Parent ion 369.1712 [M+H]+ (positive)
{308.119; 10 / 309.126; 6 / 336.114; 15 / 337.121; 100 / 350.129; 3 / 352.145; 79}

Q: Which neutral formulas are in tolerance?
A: C23H20N4O (+0.6 ppm), C20H21FN4O2 (-2.5 ppm), C14H29ClN4O3S (-2.6 ppm); 39 CHNOPSFCl formulas within 5 ppm
Q: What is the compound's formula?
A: C23H20N4O
Q: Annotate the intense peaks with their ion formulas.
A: 352.145 C23H18N3O+; 337.121 C22H15N3O+; 336.114 C22H14N3O+; 308.119 C21H14N3+
Q: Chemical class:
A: Quinolines and derivatives / Quinoline carboxamides
Q: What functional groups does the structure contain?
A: amide, aniline nitrogen, benzene ring, pyridine
Q: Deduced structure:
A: Cc1ccc(Nc2c(C(N)=O)cnc3cc(-c4ccncc4)ccc23)cc1C
Q: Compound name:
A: cFMS Receptor Inhibitor II
Q: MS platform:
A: Orbitrap ID-X
Q: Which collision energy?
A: NCE 60
